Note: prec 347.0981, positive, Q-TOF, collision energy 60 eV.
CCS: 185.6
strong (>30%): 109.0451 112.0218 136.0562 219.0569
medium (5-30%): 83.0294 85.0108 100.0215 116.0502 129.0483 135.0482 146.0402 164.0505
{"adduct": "[M+H]+", "fragments": "219.0569 C11H8FN2O2+, 129.0483 C5H9N2S+, 112.0218 C5H6NS+, 109.0451 C7H6F+, 100.0215 C4H6NS+", "formula": "C16H15FN4O2S", "rdbe": "11", "groups": "amide; phenol; benzene ring; pyrazole; thiazole; aryl fluoride", "smiles": "Cc1cc(F)ccc1-n1cc(O)c(C(=O)NCCc2cscn2)n1"}
